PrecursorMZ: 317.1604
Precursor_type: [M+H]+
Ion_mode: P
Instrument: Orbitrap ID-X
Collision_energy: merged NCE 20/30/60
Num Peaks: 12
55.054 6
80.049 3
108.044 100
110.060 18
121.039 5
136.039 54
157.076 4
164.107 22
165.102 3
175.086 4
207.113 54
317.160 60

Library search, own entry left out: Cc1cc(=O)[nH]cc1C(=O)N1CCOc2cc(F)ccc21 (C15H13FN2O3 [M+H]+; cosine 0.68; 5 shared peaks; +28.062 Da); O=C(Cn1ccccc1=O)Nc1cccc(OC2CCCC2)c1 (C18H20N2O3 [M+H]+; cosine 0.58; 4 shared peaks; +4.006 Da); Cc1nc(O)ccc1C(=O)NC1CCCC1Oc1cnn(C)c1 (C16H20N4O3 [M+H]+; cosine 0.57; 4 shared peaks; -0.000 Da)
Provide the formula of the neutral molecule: C16H20N4O3
What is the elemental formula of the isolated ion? C16H21N4O3+
Neutral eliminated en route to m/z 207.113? C5H6N2O
Candidate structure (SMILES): CC(C)C(NC(=O)c1cccc(=O)n1C)c1nc(C2CC2)no1
